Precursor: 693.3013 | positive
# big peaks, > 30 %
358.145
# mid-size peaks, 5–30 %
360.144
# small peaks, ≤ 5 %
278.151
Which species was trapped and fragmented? [2M+Na]+. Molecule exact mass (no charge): 335.1555. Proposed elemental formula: C18H25NO3S. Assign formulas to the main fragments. 358.145 C18H25NNaO3S+. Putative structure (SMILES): CC1C(Cc2ccccc2)CCN1C(=O)C1(S(C)(=O)=O)CCC1. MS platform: Bruker timsTOF Pro 2. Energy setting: 20/40/60 eV combined. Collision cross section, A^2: 255.7.
